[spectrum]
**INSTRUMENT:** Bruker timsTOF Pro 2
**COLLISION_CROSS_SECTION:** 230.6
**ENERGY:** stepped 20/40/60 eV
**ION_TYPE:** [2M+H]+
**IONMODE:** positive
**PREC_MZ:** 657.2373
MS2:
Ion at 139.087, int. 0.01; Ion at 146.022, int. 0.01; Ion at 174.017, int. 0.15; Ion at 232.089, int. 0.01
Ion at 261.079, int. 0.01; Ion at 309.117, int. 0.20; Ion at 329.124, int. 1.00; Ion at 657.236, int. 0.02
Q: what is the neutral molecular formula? C14H15F3N4O2. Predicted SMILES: CN1C(=O)NC2CN(C(=O)c3cccnc3C(F)(F)F)CCC21. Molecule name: (3aR,7aS)-1-methyl-5-[2-(trifluoromethyl)pyridine-3-carbonyl]-octahydro-1H-imidazo[4,5-c]pyridin-2-one.
